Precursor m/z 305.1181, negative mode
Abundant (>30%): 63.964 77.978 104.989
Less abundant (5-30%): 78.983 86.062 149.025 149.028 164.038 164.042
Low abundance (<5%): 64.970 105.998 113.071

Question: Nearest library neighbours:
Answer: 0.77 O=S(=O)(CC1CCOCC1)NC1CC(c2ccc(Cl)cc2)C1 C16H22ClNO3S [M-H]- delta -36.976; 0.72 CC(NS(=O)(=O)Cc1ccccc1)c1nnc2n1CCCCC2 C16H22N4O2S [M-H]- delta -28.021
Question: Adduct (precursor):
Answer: [M-H]-
Question: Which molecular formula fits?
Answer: C12H22N2O5S
Question: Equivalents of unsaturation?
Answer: 3
Question: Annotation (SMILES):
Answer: CC(NS(=O)(=O)CC1CCOC1)C(=O)N1CCOCC1
Question: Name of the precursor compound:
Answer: N-[1-(morpholin-4-yl)-1-oxopropan-2-yl]-1-(oxolan-3-yl)methanesulfonamide
Question: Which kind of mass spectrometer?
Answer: Bruker timsTOF Pro 2
Question: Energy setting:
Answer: 60 eV
Question: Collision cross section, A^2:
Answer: 169.1
